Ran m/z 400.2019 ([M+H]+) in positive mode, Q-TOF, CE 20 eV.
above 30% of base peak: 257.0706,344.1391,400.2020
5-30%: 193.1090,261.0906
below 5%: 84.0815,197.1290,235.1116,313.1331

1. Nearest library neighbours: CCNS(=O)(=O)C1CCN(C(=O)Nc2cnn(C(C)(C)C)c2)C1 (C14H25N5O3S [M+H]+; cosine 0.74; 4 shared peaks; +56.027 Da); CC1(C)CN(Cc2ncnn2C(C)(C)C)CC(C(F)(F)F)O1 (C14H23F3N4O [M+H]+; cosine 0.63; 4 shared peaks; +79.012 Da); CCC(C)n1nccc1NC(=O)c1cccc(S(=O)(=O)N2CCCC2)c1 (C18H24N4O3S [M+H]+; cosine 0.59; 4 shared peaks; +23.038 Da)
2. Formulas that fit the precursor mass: C17H29N5O4S (+1.5 ppm), C12H30ClN9O2S (+3.6 ppm), C14H25N9O5 (-8.1 ppm); 76 CHNOPSFCl formulas within 10 ppm
3. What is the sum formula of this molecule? C17H29N5O4S
4. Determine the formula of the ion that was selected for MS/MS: C17H30N5O4S+
5. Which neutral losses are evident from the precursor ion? C4H8 (butene) to 344.1391, C4H9NO (morpholine) to 313.1331
6. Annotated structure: CC(C)(C)n1cc(NC(=O)N2CCCC(S(=O)(=O)N3CCOCC3)C2)cn1
